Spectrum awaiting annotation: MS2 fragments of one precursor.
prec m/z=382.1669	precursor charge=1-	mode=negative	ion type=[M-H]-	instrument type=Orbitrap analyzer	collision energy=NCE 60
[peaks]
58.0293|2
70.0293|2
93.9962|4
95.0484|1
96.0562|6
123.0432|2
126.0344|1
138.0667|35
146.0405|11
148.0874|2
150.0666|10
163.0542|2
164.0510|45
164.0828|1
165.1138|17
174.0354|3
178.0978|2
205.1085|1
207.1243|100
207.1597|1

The [M-H]- assignment implies a neutral mass of 382.1669 + 1.0073 = 383.1742 Da.
Exam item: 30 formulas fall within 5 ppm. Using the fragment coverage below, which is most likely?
C15H25N7O3S +0.6 ppm, 75%
C15H22F5N5O -0.7 ppm, 91%
C13H30N5O4PS -3.7 ppm, 76%
C20H22FN5O2 -4.1 ppm, 98%
C11H24F2N9O2P -4.4 ppm, 93%
Taking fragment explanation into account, C20H22FN5O2 ranks highest (-4.1 ppm; RDBE 12).
Top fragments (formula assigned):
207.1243 C10H15N4O-, loss of C10H6FNO
165.1138 C8H13N4-, loss of C12H8FNO2
150.0666 C7H8N3O-, loss of C13H13FN2O
146.0405 C9H5FN-, loss of C11H16N4O2
138.0667 C6H8N3O-, loss of C14H13FN2O
96.0562 C4H6N3-, loss of C16H15FN2O2
Matched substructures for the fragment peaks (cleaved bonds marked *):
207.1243 *N1CCCC(c2[nH]ncc2NC(C)=O)C1
165.1138 *Nc1cn[nH]c1C1CCCN(*)C1
146.0405 *Cc1c[nH]c2cc(F)ccc12
138.0667 *C(*)c1[nH]ncc1NC(C)=O
Verdict: c1cc2c(CC(=O)N3CCCC(c4[nH]ncc4NC(C)=O)C3)c[nH]c2cc1F (formula C20H22FN5O2).
